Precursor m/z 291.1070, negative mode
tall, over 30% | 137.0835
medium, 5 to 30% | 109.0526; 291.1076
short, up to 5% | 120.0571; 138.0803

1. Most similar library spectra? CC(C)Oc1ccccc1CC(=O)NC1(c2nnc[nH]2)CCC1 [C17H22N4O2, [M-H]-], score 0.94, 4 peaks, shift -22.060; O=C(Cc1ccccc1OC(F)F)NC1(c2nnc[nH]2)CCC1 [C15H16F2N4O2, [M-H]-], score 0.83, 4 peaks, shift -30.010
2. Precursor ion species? [M-H]-
3. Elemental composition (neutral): C14H14F2N4O
4. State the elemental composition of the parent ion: C14H13F2N4O-
5. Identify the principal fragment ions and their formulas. 137.0835 C6H9N4-; 120.0571 C6H6N3-
6. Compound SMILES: n1nc[nH]c1C1(NC(=O)Cc2cccc(F)c2F)CCC1
7. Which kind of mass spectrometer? Bruker timsTOF Pro 2
8. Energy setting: 20 eV
9. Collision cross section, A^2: 168.2
